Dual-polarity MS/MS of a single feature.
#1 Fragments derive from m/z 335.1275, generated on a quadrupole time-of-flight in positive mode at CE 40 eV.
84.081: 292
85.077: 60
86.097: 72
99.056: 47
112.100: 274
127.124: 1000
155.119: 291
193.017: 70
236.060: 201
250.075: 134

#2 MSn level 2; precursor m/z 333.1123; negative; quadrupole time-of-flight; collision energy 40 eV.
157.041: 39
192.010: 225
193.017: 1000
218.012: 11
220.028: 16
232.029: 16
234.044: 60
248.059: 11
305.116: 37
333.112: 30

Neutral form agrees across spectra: 334.1202 from 335.1275 as [M+H]+; 334.1196 from 333.1123 as [M-H]-.
- what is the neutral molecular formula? C16H19ClN4O2
- Fragment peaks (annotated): from the [M+H]+ precursor, 236.060 C11H11ClN3O+; 155.119 C8H15N2O+; 127.124 C7H15N2+; 112.100 C6H12N2+; 84.081 C5H10N+
- Annotation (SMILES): c1cc2nc(CN3CCN(C(C)C)C(=O)C3)[nH]c(=O)c2cc1Cl
